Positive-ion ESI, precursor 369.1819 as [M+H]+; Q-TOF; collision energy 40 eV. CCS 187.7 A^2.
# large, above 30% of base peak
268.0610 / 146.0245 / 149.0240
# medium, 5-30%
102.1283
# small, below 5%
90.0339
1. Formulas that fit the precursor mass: C14H24N8O2S (+0.9 ppm), C13H26ClFN6O3 (+2.0 ppm), C21H24N2O4 (+2.8 ppm), C14H26F6N2S (+6.9 ppm); 66 CHNOPSFCl formulas within 10 ppm
2. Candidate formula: C21H24N2O4
3. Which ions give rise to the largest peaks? 268.0610 C15H10NO4+, 149.0240 C8H5O3+, 146.0245 C8H4NO2+
4. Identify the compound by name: N-{2-[(propan-2-yl)(propyl)carbamoyl]phenyl}-1,3-dioxaindane-4-carboxamide
5. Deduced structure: CCCN(C(=O)c1ccccc1NC(=O)c1cccc2c1OCO2)C(C)C
